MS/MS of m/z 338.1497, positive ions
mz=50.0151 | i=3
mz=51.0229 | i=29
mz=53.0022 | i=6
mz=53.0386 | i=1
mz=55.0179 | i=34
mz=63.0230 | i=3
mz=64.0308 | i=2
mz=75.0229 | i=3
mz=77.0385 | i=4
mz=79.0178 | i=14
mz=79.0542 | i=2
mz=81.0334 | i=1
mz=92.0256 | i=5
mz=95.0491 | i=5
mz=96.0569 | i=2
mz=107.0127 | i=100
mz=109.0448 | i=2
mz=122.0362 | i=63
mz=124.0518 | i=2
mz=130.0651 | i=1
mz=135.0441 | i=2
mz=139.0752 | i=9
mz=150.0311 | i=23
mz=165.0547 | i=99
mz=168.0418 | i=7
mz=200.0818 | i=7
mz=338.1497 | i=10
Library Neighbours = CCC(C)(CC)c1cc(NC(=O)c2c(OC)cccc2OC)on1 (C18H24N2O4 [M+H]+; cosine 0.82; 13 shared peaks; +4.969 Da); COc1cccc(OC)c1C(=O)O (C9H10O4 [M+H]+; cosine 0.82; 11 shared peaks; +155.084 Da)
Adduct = [M+H]+
Candidate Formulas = C19H19N3O3 (-0.6 ppm), C10H21FN7O3P (-1.0 ppm), C15H23F3NO2P (+1.7 ppm), C13H25Cl2N5O (-3.5 ppm), C19H22ClF2N (+4.6 ppm); 24 CHNOPSFCl formulas within 5 ppm
Formula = C19H19N3O3
Smiles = COc1cccc(OC)c1C(=O)Nc1cnn(-c2ccccc2)c1C
Instrument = Orbitrap ID-X, MSn scans merged into one pseudo-MS2
Collision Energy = merged NCE 20/30/40/60
